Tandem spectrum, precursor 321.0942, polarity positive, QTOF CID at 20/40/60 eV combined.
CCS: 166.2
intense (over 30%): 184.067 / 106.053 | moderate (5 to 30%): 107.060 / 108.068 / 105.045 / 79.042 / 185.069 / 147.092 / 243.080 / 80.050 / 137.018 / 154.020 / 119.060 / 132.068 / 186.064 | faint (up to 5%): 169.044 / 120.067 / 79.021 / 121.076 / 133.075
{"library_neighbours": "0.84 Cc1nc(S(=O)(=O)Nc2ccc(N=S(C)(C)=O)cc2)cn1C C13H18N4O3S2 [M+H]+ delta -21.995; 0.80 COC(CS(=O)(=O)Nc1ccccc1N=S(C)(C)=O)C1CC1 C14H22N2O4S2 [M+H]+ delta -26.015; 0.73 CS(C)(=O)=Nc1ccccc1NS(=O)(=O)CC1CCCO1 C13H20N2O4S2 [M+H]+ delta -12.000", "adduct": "[M+H]+", "formula": "C12H20N2O4S2", "fragments": "184.067 C8H12N2OS+; 169.044 C7H9N2OS+; 137.018 C6H5N2S+; 79.021 C2H7OS+", "smiles": "COC(C)CS(=O)(=O)Nc1ccccc1N=S(C)(C)=O"}
